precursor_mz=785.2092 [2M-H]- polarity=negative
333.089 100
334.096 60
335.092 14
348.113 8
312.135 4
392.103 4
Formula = C18H20ClN3O5
Precursor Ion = C36H39Cl2N6O10-
Fragments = 392.103 C18H19ClN3O5-, 334.096 C16H17ClN3O3-, 312.135 C17H18N3O3-
Groups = carboxylic acid, amide, benzene ring, pyrazole, aryl chloride
Smiles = Cc1cc(C(=O)Nc2ccc(OCC(=O)O)c(Cl)c2)n(C2CCOCC2)n1
Instrument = Bruker timsTOF Pro 2
Collision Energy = 60 eV
Ccs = 271.5
